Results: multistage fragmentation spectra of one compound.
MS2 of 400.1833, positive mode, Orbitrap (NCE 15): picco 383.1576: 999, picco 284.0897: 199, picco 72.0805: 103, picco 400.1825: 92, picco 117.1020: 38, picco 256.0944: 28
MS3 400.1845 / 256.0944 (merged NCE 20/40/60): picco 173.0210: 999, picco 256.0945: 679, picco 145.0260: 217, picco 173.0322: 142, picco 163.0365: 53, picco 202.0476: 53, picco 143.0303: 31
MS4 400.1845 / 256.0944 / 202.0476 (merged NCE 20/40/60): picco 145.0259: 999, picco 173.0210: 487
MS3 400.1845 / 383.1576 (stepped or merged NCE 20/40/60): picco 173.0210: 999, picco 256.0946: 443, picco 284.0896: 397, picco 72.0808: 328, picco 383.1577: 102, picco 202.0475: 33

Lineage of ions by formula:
C19H25F3N3O3+, minus C6H12N2O2 gives C13H13F3NO+, minus C4H6 gives C9H7F3NO+
C19H25F3N3O3+, minus H3N gives C19H22F3N2O3+
- How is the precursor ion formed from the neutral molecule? [M+H]+
- Provide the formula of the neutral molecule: C19H24F3N3O3
- Structure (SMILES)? CC(C)N(CC(N)=O)C(=O)C1CCN(C(=O)c2ccc(C(F)(F)F)cc2)CC1
